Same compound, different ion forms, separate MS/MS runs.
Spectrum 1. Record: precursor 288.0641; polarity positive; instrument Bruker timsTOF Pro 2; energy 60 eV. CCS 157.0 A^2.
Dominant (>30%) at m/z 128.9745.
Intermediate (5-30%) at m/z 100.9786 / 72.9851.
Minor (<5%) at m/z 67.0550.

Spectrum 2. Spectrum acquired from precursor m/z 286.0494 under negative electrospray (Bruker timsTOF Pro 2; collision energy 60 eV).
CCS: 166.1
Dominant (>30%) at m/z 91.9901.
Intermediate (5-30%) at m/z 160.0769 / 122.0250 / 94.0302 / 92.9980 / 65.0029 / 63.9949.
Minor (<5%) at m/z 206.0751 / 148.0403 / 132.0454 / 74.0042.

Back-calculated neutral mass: 287.0568 from 288.0641 as [M+H]+; 287.0567 from 286.0494 as [M-H]-.
Anyone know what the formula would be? C12H14ClNO5
Which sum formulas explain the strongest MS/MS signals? from the [M-H]- precursor, 160.0769 C10H10NO-, 122.0250 C6H4NO2-, 94.0302 C5H4NO-, 92.9980 C5HO2-, 65.0029 C4HO-
Deduced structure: O=C(O)CN(C(=O)c1ccc(Cl)o1)C1CCOCC1
Compound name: 2-[1-(5-chlorofuran-2-yl)-N-(oxan-4-yl)formamido]acetic acid
